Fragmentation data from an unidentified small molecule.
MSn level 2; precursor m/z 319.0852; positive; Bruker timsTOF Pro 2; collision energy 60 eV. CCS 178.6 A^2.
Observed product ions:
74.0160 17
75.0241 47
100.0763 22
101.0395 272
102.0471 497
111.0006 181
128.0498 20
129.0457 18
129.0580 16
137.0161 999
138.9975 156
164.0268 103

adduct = [M+H]+
neutral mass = 318.0771
precursor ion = C16H16ClN2O3+
formula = C16H15ClN2O3
groups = amide, benzene ring, aryl chloride
smiles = O=C(Cc1coc(-c2ccc(Cl)cc2)n1)NC1C2COCC21
name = 2-[2-(4-chlorophenyl)-1,3-oxazol-4-yl]-N-[(1R,5S,6R)-3-oxabicyclo[3.1.0]hexan-6-yl]acetamide
